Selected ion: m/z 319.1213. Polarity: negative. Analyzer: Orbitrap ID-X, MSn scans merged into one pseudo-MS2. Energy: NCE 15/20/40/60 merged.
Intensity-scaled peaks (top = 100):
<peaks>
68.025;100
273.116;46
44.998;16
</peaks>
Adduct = [M+HCOO]-
Neutral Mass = 274.1230
Candidate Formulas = C14H15FN4O (+0.4 ppm), C10H20F2O6 (+1.1 ppm), C11H16F2N4O2 (-3.8 ppm); 8 CHNOPSFCl formulas within 5 ppm
Formula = C14H15FN4O
Precursor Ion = C15H16FN4O3-
Fragments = 273.116 C14H14FN4O-; 68.025 C2H2N3-
Smiles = Cc1cc(C(=O)NC2CC(n3cncn3)C2)ccc1F
